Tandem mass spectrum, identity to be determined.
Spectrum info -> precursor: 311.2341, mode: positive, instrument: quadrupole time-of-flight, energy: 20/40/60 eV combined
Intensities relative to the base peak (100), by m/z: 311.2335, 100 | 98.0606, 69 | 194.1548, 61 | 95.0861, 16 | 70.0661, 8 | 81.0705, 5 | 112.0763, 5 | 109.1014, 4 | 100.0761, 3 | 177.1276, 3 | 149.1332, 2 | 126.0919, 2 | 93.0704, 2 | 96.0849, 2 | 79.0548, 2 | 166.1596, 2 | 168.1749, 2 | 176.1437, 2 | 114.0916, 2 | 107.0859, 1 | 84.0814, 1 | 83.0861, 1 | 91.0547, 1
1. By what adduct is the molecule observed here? [M+H]+
2. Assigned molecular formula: C17H30N2O3
3. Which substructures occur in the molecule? urea; pyrrolidine
4. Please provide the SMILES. O=C(NCC1COCCO1)N1CCCC1CC1CCCCC1
